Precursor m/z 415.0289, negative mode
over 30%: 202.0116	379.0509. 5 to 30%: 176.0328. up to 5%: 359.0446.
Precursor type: [M+Cl]-
Candidate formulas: C15H10F6N2O3 (-0.2 ppm), C13H15F6O4P (-4.5 ppm), C14H24Cl2F2OS2 (-4.9 ppm), C14H15ClF6O3 (-5.0 ppm); 97 CHNOPSFCl formulas within 5 ppm
Formula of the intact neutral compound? C15H10F6N2O3
Q: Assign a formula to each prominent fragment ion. 379.0509 C15H9F6N2O3-; 202.0116 C8H3F3NO2-; 176.0328 C7H5F3NO-
What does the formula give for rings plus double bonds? 9
Inferred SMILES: O=C(Nc1cc(C(F)(F)F)ccc1O)Nc1cc(C(F)(F)F)ccc1O
MS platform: Orbitrap ID-X
Energy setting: 20% (normalized)
